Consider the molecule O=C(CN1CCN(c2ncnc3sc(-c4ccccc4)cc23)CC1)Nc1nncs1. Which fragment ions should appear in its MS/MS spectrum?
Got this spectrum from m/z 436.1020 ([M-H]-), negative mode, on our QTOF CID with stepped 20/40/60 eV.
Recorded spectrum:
large [> 30 %]	436.1022 [C20H18N7OS2-] 377.1205
medium [5–30 %]	335.0983 [C18H15N4OS-] 252.0606 [C14H10N3S-] 226.0448 [C12H8N3S-] 82.0307 [C4H4NO-]
small [≤ 5 %]	225.0485 [C13H9N2S-] 124.0520
Ion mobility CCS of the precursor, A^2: 202.0
